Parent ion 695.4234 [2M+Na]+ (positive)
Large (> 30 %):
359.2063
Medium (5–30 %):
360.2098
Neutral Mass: 336.2161
Formula: C17H28N4O3
Instrument: Bruker timsTOF Pro 2
Collision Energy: 40 eV
Ccs: 257.6
